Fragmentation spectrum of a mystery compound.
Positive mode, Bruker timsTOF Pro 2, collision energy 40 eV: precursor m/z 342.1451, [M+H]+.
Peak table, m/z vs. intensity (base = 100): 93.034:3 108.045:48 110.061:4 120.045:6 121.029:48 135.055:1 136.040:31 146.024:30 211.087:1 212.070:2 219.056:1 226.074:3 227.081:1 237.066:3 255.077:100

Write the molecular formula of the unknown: C18H19N3O4. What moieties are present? amide, benzene ring, pyridine, morpholine. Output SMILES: Cn1c(C(=O)Nc2ccc(C(=O)N3CCOCC3)cc2)cccc1=O.
